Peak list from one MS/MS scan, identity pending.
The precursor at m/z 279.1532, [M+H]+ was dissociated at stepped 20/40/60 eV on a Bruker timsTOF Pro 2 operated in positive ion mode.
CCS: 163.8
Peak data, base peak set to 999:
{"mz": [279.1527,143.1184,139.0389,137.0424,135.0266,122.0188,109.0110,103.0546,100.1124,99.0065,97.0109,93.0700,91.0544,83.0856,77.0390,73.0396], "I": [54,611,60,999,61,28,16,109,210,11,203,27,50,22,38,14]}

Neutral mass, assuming [M+H]+: 279.1532 - 1.0073 = 278.1459 Da.
Of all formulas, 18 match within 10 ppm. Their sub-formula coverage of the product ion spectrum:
C12H23FN2O2S -1.8 ppm, 44%
C15H22N2OS +2.3 ppm, 97%
C12H20F2N2O3 +6.2 ppm, 36%
C8H19FN8S +7.8 ppm, 65%
The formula C15H22N2OS best accounts for the observed fragments, at +2.3 ppm and RDBE 6.
Sub-formulas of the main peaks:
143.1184 C7H15N2O+, loss of C8H8S
137.0424 C8H9S+, loss of C7H14N2O
135.0266 C8H7S+, loss of C7H16N2O
100.1124 C6H14N+, loss of C9H9NOS
97.0109 C5H5S+, loss of C10H18N2O
Matched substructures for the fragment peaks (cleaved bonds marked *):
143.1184 *NC(=O)NCC1(CC)CC1
137.0424 *C1CCCc2sccc21
135.0266 *C1CCCc2sccc21
100.1124 *NCC1(CC)CC1
With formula C15H22N2OS, the structure that explains the spectrum is CCC1(CNC(=O)NC2CCCc3sccc32)CC1.
